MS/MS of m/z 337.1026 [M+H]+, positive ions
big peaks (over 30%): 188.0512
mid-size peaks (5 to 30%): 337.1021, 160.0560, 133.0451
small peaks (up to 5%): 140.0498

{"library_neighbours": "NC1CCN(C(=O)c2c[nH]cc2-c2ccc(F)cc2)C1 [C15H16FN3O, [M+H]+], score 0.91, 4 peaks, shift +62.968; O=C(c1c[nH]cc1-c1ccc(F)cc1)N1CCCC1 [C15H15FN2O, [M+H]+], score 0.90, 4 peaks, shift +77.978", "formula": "C16H17FN2O3S", "fragments": "188.0512 C11H7FNO+; 160.0560 C10H7FN+", "smiles": "CCS(=O)(=O)C1CN(C(=O)c2c[nH]cc2-c2ccc(F)cc2)C1", "instrument": "Bruker timsTOF Pro 2", "collision_energy": "20/40/60 eV combined", "ccs": "177.2"}
